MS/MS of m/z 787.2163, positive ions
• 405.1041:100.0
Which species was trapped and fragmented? [2M+Na]+. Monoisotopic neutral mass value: 382.1140. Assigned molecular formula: C18H17F3N2O4. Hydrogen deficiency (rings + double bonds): 10. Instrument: Bruker timsTOF Pro 2. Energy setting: 60 eV. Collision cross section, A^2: 254.5.
